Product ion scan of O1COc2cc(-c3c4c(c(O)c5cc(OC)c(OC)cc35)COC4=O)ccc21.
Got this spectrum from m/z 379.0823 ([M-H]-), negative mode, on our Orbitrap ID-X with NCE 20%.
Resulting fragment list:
mass/charge | Abund
273.0547 | 23
290.0574 | 65
304.0731 | 76
305.0810 | 76
319.0605 | 34
320.0679 | 51
334.0838 | 95
335.0918 | 34
364.0578 | 70
366.0736 | 32
379.0814 | 1000
